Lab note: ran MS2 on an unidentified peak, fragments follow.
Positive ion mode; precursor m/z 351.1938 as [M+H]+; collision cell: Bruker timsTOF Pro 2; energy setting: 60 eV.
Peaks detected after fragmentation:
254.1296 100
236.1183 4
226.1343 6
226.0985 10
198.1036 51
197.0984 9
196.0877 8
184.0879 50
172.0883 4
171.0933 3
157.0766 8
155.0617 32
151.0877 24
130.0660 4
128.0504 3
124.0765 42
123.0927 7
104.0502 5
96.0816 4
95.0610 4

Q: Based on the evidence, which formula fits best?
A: C19H22N6O
Q: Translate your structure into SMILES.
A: Cn1cnnc1CC1(O)CCCN(c2ccnc(-c3ccccc3)n2)C1
